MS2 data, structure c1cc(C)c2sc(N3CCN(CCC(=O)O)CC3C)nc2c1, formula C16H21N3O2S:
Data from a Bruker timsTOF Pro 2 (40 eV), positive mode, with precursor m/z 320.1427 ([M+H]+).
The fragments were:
70.065 / 0.09 (C4H8N+), 96.081 / 0.17 (C6H10N+), 150.038 / 0.11 (C8H8NS+), 156.102 / 0.07 (C8H14NO2+), 164.040 / 0.06 (C8H8N2S+), 164.053 / 0.12, 165.049 / 0.11 (C8H9N2S+), 191.064 / 1.00 (C10H11N2S+)
193.061 / 0.08, 205.080 / 0.39 (C11H13N2S+), 231.095 / 0.12 (C13H15N2S+), 260.123 / 0.07 (C14H18N3S+)
Ion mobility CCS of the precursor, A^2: 177.5
